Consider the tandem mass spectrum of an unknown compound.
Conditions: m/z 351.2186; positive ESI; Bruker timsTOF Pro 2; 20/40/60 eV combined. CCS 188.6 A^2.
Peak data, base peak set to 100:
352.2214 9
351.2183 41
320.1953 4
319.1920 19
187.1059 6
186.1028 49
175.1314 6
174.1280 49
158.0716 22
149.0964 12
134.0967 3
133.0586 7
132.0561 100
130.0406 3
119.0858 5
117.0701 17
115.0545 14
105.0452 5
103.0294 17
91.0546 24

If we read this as [M+H]+, the neutral should be 351.2186 - 1.0073 = 350.2113 Da.
For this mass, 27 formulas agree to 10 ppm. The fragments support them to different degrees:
C18H27FN4O2 -1.4 ppm, 87%
C21H26N4O +1.9 ppm, 92%
C14H23FN10 +6.3 ppm, 83%
C18H30N4OS -7.7 ppm, 87%
The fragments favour C21H26N4O (+1.9 ppm; RDBE 11).
Taking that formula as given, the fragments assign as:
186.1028 C11H12N3+, loss of C10H15NO
174.1280 C12H16N+, loss of C9H11N3O
158.0716 C9H8N3+, loss of C12H19NO
132.0561 C7H6N3+, loss of C14H21NO
91.0546 C7H7+, loss of C14H20N4O; benzyl/tropylium
Pieces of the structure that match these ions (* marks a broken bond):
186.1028 *C1CCN(c2ccc(C#N)cn2)CC1
91.0546 *C(*)c1ccccc1
Taken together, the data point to COC(c1ccccc1)C(C)NC1CCN(c2ccc(C#N)cn2)CC1 (C21H26N4O).
